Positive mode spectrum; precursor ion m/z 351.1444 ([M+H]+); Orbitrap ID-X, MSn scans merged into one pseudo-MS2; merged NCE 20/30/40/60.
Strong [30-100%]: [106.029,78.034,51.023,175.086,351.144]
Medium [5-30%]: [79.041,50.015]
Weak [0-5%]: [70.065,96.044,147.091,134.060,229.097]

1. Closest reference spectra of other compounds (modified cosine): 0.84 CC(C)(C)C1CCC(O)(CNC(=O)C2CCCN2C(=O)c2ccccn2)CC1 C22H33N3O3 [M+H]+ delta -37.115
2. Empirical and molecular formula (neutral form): C19H18N4O3
3. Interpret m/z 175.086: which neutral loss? C9H8N2O2
